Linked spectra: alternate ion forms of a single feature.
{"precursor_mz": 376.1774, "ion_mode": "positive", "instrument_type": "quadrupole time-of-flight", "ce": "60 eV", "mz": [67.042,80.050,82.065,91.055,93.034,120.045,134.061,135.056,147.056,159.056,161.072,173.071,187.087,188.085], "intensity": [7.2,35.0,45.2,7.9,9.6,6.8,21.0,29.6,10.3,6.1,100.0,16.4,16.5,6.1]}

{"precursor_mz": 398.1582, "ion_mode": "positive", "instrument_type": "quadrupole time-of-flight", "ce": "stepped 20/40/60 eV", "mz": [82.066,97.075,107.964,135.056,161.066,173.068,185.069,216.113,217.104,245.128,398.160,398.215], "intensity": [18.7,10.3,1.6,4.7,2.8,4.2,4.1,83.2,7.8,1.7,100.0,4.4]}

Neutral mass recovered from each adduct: 375.1701 from 376.1774 as [M+H]+, 375.1690 from 398.1582 as [M+Na]+.
- What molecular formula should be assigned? C21H21N5O2
- Note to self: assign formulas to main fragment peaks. from the [M+Na]+ precursor, 216.113 C12H14N3O+; 185.069 C9H10N2NaO+; 135.056 C7H7N2O+; 97.075 C5H9N2+; 82.066 C5H8N+
- Proposed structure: Cc1ccc(-c2noc(CN3CCN(c4nc5ccccc5o4)CC3)n2)cc1
